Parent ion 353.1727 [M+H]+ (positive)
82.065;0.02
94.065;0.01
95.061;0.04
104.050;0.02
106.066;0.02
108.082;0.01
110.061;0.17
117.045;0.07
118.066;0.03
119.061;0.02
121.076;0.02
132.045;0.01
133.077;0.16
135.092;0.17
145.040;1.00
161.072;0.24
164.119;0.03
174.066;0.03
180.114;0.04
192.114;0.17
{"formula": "C18H20N6O2", "smiles": "CN1C(=O)CC(CNC(=O)c2cccc3[nH]cnc23)C1c1cnn(C)c1", "instrument": "Bruker timsTOF Pro 2", "collision_energy": "40 eV", "ccs": "185.0"}
